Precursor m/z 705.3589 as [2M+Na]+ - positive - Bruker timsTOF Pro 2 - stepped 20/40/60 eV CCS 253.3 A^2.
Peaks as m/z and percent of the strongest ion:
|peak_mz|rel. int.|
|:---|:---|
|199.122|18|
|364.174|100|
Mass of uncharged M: 341.1852
State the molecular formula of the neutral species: C18H23N5O2
Fragment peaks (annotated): 364.174 C18H23N5NaO2+
Compound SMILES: CC1Cc2ccccc2N1CCNC(=O)NCc1nc(C2CC2)no1
